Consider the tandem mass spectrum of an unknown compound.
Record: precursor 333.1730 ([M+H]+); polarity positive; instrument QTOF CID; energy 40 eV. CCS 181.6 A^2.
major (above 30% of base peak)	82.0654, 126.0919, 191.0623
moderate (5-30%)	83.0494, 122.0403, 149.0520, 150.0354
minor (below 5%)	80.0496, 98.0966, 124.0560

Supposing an [M+H]+ ion, M works out to 333.1730 - 1.0073 = 332.1657 Da.
For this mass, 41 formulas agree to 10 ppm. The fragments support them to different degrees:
C10H21FN10S +0.6 ppm, 100%
C18H25N2O2P +1.1 ppm, 91%
C17H21FN4O2 +2.6 ppm, 100%
C12H19F3N8 -8.3 ppm, 95%
The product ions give C17H21FN4O2 and C10H21FN10S the same support; formula: C17H21FN4O2 (+2.6 ppm, RDBE 9).
Which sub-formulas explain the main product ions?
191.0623 C10H8FN2O+, loss of C7H14N2O
150.0354 C8H5FNO+, loss of C9H17N3O
149.0520 C8H6FN2+, loss of C9H16N2O2
126.0919 C7H12NO+, loss of C10H10FN3O
122.0403 C7H5FN+, loss of C10H17N3O2
83.0494 C5H7O+, loss of C12H15FN4O
82.0654 C5H8N+, loss of C12H14FN3O2
Fragmentation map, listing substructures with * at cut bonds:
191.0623 *C(c1noc(C)n1)c1ccccc1F
150.0354 *C(=O)NC(*)c1ccccc1F
126.0919 *C(=O)CC1CCNCC1
122.0403 *NC(*)c1ccccc1F
The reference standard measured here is N-[(2-fluorophenyl)(5-methyl-1,2,4-oxadiazol-3-yl)methyl]-2-(piperidin-4-yl)acetamide, C17H21FN4O2, Cc1nc(C(NC(=O)CC2CCNCC2)c2ccccc2F)no1.
